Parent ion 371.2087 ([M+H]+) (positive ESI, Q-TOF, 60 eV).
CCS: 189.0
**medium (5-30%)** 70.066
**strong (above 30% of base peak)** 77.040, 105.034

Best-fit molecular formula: C20H26N4O3
Peak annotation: 105.034 C7H5O+; 77.040 C6H5+; 70.066 C4H8N+
Characteristic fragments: 105.034 = benzoyl; 77.040 = phenyl; 70.066 = pyrrolinium (proline/pyrrolidine immonium)
Suggested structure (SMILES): c1ccccc1C(=O)NC(C)(C)c1noc(C2CCCN2C(=O)C(C)C)n1
